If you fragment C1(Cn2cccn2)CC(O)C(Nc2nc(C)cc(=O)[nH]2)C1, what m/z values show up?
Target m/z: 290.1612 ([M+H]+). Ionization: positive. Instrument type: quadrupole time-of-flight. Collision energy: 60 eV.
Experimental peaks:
77.0386 / 100
126.0671 / 79
109.0402 / 65
79.0548 / 49
108.0553 / 32
69.0454 / 25
83.0607 / 17
122.0615 / 12
94.0672 / 12
96.0813 / 10
81.0572 / 10
119.0617 / 10
67.0293 / 9
81.0456 / 8
138.0669 / 8
108.0598 / 7
Ion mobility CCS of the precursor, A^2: 164.2
